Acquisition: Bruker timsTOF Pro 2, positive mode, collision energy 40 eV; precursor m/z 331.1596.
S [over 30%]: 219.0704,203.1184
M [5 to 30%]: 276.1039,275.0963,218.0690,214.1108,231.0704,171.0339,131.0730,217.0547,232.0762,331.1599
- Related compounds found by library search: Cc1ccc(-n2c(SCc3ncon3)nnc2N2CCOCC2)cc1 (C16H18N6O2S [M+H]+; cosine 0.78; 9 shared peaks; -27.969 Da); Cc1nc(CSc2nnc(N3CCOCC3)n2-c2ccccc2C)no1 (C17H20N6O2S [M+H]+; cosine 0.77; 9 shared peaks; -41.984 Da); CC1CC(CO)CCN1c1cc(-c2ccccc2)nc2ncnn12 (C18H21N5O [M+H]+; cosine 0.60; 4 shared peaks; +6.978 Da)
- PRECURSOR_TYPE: [M+H]+
- Possible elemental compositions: C17H22N4OS (+2.7 ppm), C22H19FN2 (-2.7 ppm), C16H24ClFN2O2 (+3.9 ppm), C9H18F4N8O (-5.0 ppm); 46 CHNOPSFCl formulas within 10 ppm
- Which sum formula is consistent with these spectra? C17H22N4OS
- Parent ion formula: C17H23N4OS+
- Peak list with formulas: 276.1039 C13H16N4OS+; 275.0963 C13H15N4OS+; 219.0704 C10H11N4S+
- Loss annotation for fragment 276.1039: C4H7
- Which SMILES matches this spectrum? C=C(C)CSc1nnc(N2CCOCC2)n1-c1cccc(C)c1
